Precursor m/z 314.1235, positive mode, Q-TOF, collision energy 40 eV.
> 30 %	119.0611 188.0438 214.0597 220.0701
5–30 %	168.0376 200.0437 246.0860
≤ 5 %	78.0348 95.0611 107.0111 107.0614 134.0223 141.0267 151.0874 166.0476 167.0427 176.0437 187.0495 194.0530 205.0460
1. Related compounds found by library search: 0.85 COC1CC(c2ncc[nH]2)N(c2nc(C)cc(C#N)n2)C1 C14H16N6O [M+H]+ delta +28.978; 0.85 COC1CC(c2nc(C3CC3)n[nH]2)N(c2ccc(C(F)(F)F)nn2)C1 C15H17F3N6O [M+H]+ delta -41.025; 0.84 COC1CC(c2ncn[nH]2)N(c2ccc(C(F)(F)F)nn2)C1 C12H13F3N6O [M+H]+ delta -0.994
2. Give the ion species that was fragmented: [M+H]+
3. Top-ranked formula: C13H14F3N5O
4. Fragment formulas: 220.0701 C8H9F3N3O+; 214.0597 C9H7F3N3+; 188.0438 C7H5F3N3+
5. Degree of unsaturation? 8
6. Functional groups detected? methoxy, pyrrolidine, imidazole, trifluoromethyl
7. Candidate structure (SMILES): COC1CC(c2ncc[nH]2)N(c2ccc(C(F)(F)F)nn2)C1
